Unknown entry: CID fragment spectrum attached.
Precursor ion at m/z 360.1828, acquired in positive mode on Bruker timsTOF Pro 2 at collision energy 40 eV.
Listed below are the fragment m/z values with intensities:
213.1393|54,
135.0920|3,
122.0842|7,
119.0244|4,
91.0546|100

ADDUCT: [M+H]+
NEUTRAL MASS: 359.1746
PRECURSOR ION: C21H22N5O+
FRAGMENTS: 213.1393 C14H17N2+; 122.0842 C7H10N2+; 91.0546 C7H7+
DIAGNOSTIC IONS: 91.0546 = benzyl/tropylium
FORMULA: C21H21N5O
RDBE: 14
GROUPS: amide; nitrile; benzene ring; imidazole
SMILES: CC1(C)CN(C(=O)c2ccc(C#N)[nH]2)C1c1nccn1Cc1ccccc1
